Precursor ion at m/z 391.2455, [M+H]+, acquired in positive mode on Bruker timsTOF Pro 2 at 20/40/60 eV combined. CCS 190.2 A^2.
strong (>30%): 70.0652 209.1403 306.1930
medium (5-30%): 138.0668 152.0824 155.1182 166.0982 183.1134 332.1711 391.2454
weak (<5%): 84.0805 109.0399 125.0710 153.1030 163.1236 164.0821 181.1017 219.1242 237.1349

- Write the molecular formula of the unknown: C19H30N6O3
- Structural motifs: amide, methoxy, aniline nitrogen, urea, pyrrolidine, pyrimidine
- Translate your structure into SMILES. COc1ccnc(N2CCCN(C(=O)C3CCCN3C(=O)NC(C)C)CC2)n1
- Chemical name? (2S)-2-[4-(4-methoxypyrimidin-2-yl)-1,4-diazepane-1-carbonyl]-N-(propan-2-yl)pyrrolidine-1-carboxamide
